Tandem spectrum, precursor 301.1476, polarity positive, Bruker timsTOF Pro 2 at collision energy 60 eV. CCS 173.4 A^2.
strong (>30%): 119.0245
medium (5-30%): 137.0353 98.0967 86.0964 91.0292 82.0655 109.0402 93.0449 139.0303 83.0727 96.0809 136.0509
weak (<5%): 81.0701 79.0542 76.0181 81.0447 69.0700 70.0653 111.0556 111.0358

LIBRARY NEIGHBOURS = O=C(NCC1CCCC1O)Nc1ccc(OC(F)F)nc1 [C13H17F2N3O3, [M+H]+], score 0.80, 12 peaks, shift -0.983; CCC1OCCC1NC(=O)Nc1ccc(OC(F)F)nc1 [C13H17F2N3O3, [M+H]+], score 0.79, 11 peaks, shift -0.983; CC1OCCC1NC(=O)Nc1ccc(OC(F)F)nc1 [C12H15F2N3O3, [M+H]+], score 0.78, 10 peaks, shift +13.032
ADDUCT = [M+H]+
FORMULA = C13H18F2N4O2
FRAGMENTS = 137.0353 C6H5N2O2+; 119.0245 C6H3N2O+; 98.0967 C6H12N+; 91.0292 C5H3N2+; 86.0964 C5H12N+
GROUPS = secondary amine, urea, pyridine, pyrrolidine
SMILES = CC1(C)NCCC1NC(=O)Nc1ccc(OC(F)F)nc1
NAME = 1-[6-(difluoromethoxy)pyridin-3-yl]-3-(2,2-dimethylpyrrolidin-3-yl)urea
